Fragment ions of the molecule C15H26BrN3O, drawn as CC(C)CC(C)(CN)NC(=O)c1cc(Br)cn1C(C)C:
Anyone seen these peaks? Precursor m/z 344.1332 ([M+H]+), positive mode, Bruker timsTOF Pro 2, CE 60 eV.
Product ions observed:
mz = [92.934,94.067,97.102,114.129,116.934,143.945,145.961,170.956,171.940,213.988]
intensity = [7,2,4,2,8,59,6,3,100,4]
annotation = ["","C6H8N+","C7H13+","C7H16N+","","C4H3BrN+","C4H5BrN+","C5H4BrN2+","C5H3BrNO+","C8H9BrNO+"]
Ion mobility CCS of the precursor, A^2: 183.0
